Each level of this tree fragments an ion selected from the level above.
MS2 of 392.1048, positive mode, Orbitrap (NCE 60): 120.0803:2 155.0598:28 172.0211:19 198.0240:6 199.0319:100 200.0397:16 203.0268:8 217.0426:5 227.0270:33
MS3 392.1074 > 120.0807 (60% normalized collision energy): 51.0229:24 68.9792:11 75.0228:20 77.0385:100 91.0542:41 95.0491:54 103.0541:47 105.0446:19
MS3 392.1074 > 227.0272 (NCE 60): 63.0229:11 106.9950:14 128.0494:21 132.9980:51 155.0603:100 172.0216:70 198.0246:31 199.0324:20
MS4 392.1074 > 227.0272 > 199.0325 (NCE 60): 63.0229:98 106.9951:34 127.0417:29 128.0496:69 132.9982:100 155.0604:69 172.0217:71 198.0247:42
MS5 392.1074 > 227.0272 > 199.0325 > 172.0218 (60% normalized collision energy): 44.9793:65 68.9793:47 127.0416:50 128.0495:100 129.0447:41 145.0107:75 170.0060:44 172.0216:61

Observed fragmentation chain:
C21H18N3O3S+ -(C13H8N2O3S)-> C8H10N+
C21H18N3O3S+ -(C9H11NO2)-> C12H7N2OS+ -(CO)-> C11H7N2S+ -(CHN)-> C10H6NS+
- Ion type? [M+H]+
- Identify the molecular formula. C21H17N3O3S
- Which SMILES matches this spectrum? O=C(NC(Cc1ccccc1)C(=O)O)c1ccc2nc(-n3cccc3)sc2c1
